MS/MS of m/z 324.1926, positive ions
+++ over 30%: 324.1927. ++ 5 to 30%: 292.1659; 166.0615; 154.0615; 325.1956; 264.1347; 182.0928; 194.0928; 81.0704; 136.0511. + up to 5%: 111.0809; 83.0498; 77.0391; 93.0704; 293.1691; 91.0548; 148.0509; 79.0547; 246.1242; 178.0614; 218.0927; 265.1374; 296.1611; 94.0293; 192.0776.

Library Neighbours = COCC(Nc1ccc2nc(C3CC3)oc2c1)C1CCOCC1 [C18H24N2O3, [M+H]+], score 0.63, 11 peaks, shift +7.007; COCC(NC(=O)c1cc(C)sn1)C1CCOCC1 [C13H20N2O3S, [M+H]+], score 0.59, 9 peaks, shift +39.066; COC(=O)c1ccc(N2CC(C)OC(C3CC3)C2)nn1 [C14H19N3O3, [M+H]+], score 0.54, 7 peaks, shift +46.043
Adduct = [M+H]+
Formula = C16H25N3O4
Fragments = 292.1659 C15H22N3O3+; 264.1347 C13H18N3O3+; 182.0928 C8H12N3O2+; 166.0615 C7H8N3O2+; 154.0615 C6H8N3O2+
Smiles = CCOC(=O)c1cnc(NC(COC)C2CCOCC2)nc1C
Instrument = Bruker timsTOF Pro 2
Collision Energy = 20/40/60 eV combined
Ccs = 181.9
